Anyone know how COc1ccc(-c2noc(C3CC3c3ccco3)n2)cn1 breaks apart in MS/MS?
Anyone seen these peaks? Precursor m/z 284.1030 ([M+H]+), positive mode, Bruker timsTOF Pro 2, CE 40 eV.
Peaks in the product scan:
77.0388:144 79.0543:204 80.0369:35 103.0293:87 106.0410:35 107.0495:210 108.0320:49 119.0244:63 120.0318:48 134.0367:42 135.0435:186 135.0560:699 136.0274:305 150.0660:108 151.0508:999 212.0816:49 284.1029:94
Collision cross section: 170.2
